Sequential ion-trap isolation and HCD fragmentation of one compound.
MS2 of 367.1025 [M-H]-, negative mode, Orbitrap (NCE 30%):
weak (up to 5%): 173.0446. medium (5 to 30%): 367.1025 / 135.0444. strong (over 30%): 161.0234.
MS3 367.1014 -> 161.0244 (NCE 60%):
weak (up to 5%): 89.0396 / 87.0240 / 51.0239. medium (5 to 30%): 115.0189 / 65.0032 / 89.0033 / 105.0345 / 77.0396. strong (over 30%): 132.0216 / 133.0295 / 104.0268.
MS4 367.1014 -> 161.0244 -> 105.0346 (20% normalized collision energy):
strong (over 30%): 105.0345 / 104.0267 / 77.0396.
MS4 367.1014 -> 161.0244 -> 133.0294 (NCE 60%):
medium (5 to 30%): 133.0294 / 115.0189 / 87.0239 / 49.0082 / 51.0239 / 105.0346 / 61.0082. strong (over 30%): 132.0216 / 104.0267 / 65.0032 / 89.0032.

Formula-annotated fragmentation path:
C17H19O9- -(C8H14O6)-> C9H5O3- -(C2O2)-> C7H5O-
C17H19O9- -(C8H14O6)-> C9H5O3- -(CO)-> C8H5O2-
Give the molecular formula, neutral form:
C17H20O9
Ontology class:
Organooxygen compounds / Alcohols and polyols
Please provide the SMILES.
COC(=O)C1(O)CC(O)C(O)C(OC(=O)C=Cc2ccc(O)c(O)c2)C1
